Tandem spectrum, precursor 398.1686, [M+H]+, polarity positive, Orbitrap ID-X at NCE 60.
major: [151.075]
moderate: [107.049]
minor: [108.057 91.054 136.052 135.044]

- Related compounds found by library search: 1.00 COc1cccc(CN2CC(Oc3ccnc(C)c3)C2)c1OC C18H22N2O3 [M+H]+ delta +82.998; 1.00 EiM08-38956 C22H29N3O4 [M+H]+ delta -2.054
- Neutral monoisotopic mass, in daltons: 397.1613
- Possible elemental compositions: C19H22F3N3O3 (0.0 ppm), C16H26ClF6NO (+1.5 ppm), C23H25FNO2P (+1.6 ppm); 53 CHNOPSFCl formulas within 5 ppm
- What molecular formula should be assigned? C19H22F3N3O3
- Key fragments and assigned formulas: 151.075 C9H11O2+, 107.049 C7H7O+
- Marker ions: 107.049 = hydroxybenzyl; 91.054 = benzyl/tropylium
- Rings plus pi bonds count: 9
- Proposed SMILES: COc1ccc(CN2CCC(Oc3nccc(C(F)(F)F)n3)CC2)cc1OC
